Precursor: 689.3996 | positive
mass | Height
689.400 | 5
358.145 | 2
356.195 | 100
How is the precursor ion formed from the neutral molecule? [2M+Na]+. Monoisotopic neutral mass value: 333.2052. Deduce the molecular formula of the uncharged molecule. C18H27N3O3. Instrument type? Bruker timsTOF Pro 2. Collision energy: 20 eV. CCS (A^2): 263.6.
